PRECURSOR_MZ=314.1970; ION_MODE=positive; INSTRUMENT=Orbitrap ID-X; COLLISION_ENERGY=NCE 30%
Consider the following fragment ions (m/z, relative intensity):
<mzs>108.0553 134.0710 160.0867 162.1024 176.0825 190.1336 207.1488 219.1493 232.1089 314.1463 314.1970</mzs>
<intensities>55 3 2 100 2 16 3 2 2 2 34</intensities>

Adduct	[M+H]+
Formula	C17H23N5O
Smiles	CC(C)(C)c1ccc(OCC2CCN(c3cnccn3)C2)nn1
Name	2-(3-{[(6-tert-butylpyridazin-3-yl)oxy]methyl}pyrrolidin-1-yl)pyrazine
